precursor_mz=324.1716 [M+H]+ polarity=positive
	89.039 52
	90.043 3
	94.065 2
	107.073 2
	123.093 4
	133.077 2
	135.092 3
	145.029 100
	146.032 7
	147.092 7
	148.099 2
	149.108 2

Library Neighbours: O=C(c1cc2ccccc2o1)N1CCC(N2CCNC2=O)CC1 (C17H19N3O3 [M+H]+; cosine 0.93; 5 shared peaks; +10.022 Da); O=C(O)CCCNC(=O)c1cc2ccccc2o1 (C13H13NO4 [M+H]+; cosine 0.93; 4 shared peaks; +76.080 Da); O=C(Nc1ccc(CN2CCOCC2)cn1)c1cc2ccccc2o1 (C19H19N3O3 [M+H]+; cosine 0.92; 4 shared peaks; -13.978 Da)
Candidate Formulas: C17H26NO3P (-2.2 ppm), C18H26ClNO2 (-2.7 ppm), C19H21N3O2 (+2.9 ppm); 28 CHNOPSFCl formulas within 10 ppm
Formula: C19H21N3O2
Precursor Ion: C19H22N3O2+
Fragments: 147.092 C9H11N2+; 145.029 C9H5O2+; 123.093 C7H11N2+; 89.039 C7H5+
Rdbe: 11
Groups: amide, benzene ring, pyrrolidine, furan, pyrazole
Smiles: Cc1nn(C)c(C)c1C1CCCN1C(=O)c1cc2ccccc2o1
Instrument: Bruker timsTOF Pro 2
Collision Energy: 60 eV
Ccs: 182.7
